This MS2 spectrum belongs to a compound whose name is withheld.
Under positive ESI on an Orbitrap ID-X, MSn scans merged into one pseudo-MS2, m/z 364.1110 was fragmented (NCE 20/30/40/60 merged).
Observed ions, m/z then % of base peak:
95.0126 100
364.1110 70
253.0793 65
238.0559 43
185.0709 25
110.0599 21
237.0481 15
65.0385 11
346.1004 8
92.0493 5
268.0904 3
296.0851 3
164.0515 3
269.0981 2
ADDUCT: [M+H]+
NEUTRAL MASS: 363.1041
PRECURSOR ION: C20H18N3O2S+
FRAGMENTS: 253.0793 C15H13N2S+; 238.0559 C14H10N2S+; 237.0481 C14H9N2S+; 185.0709 C11H9N2O+; 95.0126 C5H3O2+
FORMULA: C20H17N3O2S
RDBE: 14
GROUPS: amide, benzene ring, pyridine, furan, thiazole
SMILES: c1ccc(CN(C(=O)c2ccco2)c2nc3ccc(CC)cc3s2)nc1
